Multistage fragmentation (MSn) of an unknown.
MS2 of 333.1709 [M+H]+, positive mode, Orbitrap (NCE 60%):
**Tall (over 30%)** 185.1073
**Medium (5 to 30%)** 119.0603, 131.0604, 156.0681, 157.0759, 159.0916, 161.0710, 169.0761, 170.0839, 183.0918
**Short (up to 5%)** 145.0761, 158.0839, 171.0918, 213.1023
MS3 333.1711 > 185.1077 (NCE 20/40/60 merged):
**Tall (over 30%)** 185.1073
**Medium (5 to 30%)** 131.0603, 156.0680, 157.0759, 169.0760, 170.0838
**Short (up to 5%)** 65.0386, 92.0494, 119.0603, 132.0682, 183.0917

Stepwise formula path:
C20H21N4O+ -(C8H8N2O)-> C12H13N2+
Question: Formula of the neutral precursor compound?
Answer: C20H20N4O
Question: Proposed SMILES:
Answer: Cc1ccc2oc(N3CCC(c4nc5ccccc5[nH]4)CC3)nc2c1
